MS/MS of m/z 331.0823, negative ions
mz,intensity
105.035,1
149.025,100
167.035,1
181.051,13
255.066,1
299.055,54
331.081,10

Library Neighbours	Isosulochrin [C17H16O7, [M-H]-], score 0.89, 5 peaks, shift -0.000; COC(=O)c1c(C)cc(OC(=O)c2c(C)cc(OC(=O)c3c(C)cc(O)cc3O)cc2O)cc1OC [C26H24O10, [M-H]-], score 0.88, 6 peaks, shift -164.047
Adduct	[M-H]-
Neutral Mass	332.0896
Formula	C17H16O7
Class	Benzene and substituted derivatives / Benzophenones
Smiles	COC(=O)c1cc(O)cc(OC)c1C(=O)c1c(O)cc(C)cc1O
Name	Sulochrin
Instrument	Orbitrap ID-X
Collision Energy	20% (normalized)
